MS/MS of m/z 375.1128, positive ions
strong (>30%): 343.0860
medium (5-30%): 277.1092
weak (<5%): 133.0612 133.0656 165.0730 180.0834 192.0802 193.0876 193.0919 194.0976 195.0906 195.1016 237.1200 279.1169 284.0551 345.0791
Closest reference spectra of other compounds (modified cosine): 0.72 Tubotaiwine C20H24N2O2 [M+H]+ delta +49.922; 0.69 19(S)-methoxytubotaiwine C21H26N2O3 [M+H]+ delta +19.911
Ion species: [M+H]+
Possible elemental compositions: C17H18N4O4S (+1.7 ppm), C11H20F2N4O6S (-4.4 ppm), C13H20ClN6O3P (+8.6 ppm); 140 CHNOPSFCl formulas within 10 ppm
Molecular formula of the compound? C17H18N4O4S
Neutral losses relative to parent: CH4O (methanol) to 343.0860
Groups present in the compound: methoxy, aniline nitrogen, sulfonamide, benzene ring
Best-matching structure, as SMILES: COCc1cccc(S(=O)(=O)Nc2cccc(-n3cn[nH]c3=O)c2C)c1
Instrument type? Bruker timsTOF Pro 2
CE: stepped 20/40/60 eV
CCS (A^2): 174.3
